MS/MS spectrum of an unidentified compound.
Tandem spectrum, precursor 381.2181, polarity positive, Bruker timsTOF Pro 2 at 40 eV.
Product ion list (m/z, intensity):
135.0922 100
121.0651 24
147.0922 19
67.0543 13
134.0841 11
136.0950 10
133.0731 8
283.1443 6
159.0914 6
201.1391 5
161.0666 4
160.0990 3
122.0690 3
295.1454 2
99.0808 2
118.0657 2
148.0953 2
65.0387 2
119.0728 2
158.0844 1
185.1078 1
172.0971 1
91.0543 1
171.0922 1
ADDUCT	[M+H]+
FORMULA	C23H28N2O3
GROUPS	amide; methoxy; aniline nitrogen; benzene ring
SMILES	COCC(Nc1ccc2c(c1)N(C(=O)Cc1cccc(OC)c1)CC2)C1CC1
NAME	1-{6-[(1-cyclopropyl-2-methoxyethyl)amino]-2,3-dihydro-1H-indol-1-yl}-2-(3-methoxyphenyl)ethan-1-one
